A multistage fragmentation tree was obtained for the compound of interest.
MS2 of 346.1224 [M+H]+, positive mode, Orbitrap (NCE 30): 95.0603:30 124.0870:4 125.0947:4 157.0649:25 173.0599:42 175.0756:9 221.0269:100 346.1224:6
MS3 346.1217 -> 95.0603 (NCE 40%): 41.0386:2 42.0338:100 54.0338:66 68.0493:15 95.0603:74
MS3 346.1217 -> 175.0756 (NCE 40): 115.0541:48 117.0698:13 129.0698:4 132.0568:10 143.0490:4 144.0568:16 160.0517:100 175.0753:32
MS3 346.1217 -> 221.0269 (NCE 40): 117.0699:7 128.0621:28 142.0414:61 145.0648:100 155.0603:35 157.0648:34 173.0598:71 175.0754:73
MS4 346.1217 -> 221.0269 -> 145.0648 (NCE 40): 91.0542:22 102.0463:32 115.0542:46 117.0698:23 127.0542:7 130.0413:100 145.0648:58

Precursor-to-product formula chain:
C17H20N3O3S+ -(C12H13NO3S)-> C5H7N2+
C17H20N3O3S+ -(C6H11N3)-> C11H9O3S+ -(CO2S)-> C10H9O+
FORMULA	C17H19N3O3S
SMILES	COc1ccc(S(=O)(=O)N(C)Cc2cnn(C)c2)c2ccccc12
